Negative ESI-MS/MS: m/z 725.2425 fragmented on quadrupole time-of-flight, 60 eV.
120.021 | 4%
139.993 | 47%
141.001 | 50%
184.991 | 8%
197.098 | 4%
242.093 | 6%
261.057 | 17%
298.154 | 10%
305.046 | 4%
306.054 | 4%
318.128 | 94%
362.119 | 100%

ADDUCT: [2M-H]-
NEUTRAL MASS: 363.1253
FORMULA: C17H21N3O4S
RDBE: 9
GROUPS: carboxylic acid; sulfonamide; benzene ring; pyrazole
SMILES: CCC(C)n1ncc(NS(=O)(=O)c2ccc(C(=O)O)cc2)c1C1CC1
NAME: 4-{[1-(butan-2-yl)-5-cyclopropyl-1H-pyrazol-4-yl]sulfamoyl}benzoic acid
